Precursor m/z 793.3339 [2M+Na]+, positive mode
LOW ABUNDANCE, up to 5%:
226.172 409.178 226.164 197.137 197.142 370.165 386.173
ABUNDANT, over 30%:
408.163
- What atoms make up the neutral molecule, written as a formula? C17H22F3N5O2
- Resolved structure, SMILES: Cc1cc(C)nc(-n2nc(C)c(CC(=O)N(CCO)CC(F)(F)F)c2C)n1
- Which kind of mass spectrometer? Bruker timsTOF Pro 2
- CE: 60 eV
- Collision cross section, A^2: 272.1
